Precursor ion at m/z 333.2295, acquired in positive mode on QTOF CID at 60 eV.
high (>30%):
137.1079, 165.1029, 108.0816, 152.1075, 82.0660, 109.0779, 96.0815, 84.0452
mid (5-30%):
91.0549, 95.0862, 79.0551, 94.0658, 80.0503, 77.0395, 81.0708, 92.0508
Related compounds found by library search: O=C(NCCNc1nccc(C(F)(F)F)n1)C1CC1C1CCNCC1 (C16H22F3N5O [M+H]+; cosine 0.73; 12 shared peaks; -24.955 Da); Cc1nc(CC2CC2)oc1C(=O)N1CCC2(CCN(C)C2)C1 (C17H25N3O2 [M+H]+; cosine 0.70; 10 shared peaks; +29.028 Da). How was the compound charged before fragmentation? [M+H]+. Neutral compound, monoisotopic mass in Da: 332.2212. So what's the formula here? C18H28N4O2. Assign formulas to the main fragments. 165.1029 C9H13N2O+, 137.1079 C8H13N2+, 108.0816 C7H10N+. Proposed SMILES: C(C)c1n[nH]c(=O)c(CNC(=O)C2CC2C2CCNCC2)c1CC.
